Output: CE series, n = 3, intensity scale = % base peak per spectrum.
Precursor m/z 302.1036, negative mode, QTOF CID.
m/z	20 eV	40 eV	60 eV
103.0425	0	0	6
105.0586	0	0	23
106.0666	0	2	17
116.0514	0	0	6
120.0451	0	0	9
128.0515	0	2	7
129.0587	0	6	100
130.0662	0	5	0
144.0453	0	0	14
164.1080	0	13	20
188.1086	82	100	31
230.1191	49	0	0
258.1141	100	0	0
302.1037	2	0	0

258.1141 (C15H16NO3-) is most intense at low collision energy but is overtaken by 129.0587 (C9H7N-) at high collision energy.
{"adduct": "[M-H]-", "fragments": "258.1141 C15H16NO3-, 230.1191 C14H16NO2-, 164.1080 C10H14NO-, 129.0587 C9H7N-, 106.0666 C7H8N-, 105.0586 C7H7N-", "formula": "C16H17NO5", "smiles": "CC(C)OCc1cccc(NC(=O)c2cc(C(=O)O)co2)c1"}
